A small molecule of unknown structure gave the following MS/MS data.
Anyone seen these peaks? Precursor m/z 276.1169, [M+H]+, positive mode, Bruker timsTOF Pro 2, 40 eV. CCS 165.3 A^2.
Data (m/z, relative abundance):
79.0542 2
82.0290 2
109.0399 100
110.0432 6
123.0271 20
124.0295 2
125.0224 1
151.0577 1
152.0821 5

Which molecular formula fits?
C14H17N3OS
Which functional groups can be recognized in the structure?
amide; thioether; benzene ring; pyrazole
Which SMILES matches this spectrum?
Cc1ccc(SCCNC(=O)c2cnn(C)c2)cc1
